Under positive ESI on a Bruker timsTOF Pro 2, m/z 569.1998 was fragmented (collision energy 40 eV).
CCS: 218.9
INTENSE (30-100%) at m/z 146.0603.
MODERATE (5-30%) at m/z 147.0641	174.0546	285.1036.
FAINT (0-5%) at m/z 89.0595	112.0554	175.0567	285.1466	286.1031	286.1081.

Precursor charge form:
[2M+H]+
Empirical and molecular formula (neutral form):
C16H13FN2O2
Can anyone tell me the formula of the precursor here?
C32H27F2N4O4+
State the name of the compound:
N-(2-fluorophenyl)-2-oxo-1,2,3,4-tetrahydroquinoline-4-carboxamide
Candidate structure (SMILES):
O=C1CC(C(=O)Nc2ccccc2F)c2ccccc2N1
